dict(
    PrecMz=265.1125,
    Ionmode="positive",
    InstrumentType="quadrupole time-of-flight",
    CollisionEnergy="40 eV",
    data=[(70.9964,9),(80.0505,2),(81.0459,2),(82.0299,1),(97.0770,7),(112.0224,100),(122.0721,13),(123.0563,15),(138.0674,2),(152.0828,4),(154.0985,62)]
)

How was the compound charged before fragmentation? [M+H]+
Exact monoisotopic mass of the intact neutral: 264.1045
Major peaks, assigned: 154.0985 C7H12N3O+; 123.0563 C6H7N2O+; 122.0721 C6H8N3+; 112.0224 C5H6NS+; 97.0770 C5H9N2+
Fragment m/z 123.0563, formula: C6H7N2O+
What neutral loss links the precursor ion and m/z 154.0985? C5H5NS
Anyone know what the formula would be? C12H16N4OS
Which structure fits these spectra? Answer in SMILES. COc1nc(C)cc(N(C)Cc2cnc(C)s2)n1
